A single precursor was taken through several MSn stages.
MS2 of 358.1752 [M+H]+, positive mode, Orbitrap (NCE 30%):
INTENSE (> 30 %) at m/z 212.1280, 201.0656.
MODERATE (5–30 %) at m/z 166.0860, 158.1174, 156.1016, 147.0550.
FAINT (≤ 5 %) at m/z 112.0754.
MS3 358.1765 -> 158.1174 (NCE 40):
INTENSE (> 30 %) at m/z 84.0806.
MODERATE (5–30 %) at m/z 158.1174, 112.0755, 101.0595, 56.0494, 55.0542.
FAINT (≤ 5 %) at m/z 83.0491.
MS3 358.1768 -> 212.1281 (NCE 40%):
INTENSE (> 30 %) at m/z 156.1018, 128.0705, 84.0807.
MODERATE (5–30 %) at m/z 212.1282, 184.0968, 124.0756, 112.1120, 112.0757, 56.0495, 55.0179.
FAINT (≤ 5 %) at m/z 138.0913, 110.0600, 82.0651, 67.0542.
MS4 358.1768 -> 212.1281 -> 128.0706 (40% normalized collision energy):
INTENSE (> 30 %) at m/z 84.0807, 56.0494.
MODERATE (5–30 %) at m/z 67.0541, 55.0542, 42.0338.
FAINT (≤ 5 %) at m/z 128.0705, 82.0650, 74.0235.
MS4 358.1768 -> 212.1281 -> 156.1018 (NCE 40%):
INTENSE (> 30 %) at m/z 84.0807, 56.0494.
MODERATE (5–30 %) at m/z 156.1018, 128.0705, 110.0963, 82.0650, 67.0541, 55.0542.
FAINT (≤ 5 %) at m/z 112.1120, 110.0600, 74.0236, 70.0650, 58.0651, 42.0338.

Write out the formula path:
C19H24N3O4+ -(C11H8N2O2)-> C8H16NO2+
C19H24N3O4+ -(C8H6N2O)-> C11H18NO3+ -(C5H8O)-> C6H10NO2+
C19H24N3O4+ -(C8H6N2O)-> C11H18NO3+ -(C3H4O)-> C8H14NO2+
FORMULA: C19H23N3O4
NAME: ethyl 1-(3-(4-oxoquinazolin-3(4H)-yl)propanoyl)piperidine-3-carboxylate
SMILES: C(Cn1cnc2ccccc2c1=O)C(=O)N1CCCC(C(=O)OCC)C1
